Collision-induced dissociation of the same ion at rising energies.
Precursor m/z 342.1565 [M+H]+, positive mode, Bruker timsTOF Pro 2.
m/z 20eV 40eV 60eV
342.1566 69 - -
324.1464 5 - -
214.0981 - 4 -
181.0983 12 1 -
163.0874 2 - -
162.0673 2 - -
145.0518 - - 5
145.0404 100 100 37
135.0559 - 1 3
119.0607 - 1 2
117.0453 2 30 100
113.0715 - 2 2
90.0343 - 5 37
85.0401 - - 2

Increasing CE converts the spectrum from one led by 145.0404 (C8H5N2O+) to one led by 117.0453 (C7H5N2+).
Formula	C17H19N5O3
Name	N-[(3S,4S)-4-[(1-ethyl-1H-pyrazol-4-yl)oxy]oxolan-3-yl]-1H-indazole-4-carboxamide
Smiles	CCn1cc(OC2COCC2NC(=O)c2cccc3[nH]ncc23)cn1
